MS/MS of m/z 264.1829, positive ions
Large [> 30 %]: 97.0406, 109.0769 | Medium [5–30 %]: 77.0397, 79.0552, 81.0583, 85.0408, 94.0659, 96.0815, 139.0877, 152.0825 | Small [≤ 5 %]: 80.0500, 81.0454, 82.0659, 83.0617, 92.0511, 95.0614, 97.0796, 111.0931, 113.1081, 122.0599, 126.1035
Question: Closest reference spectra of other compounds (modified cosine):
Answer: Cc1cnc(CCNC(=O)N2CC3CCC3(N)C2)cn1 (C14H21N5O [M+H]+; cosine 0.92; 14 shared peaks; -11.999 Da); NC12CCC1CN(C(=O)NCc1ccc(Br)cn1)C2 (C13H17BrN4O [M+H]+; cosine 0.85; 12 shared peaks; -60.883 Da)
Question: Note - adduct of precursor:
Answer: [M+H]+
Question: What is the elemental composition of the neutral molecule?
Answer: C13H21N5O
Question: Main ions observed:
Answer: 109.0769 C6H9N2+, 97.0406 C4H5N2O+, 96.0815 C6H10N+, 85.0408 C3H5N2O+, 79.0552 C6H7+
Question: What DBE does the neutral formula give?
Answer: 6
Question: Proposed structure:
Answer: n1ccc(CCNC(=O)N2CC3CCC3(N)C2)n1C
Question: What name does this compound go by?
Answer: rac-(1R,5S)-1-amino-N-[2-(1-methyl-1H-pyrazol-5-yl)ethyl]-3-azabicyclo[3.2.0]heptane-3-carboxamide
Question: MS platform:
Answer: Bruker timsTOF Pro 2
Question: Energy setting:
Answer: 40 eV
Question: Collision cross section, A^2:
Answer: 154.9
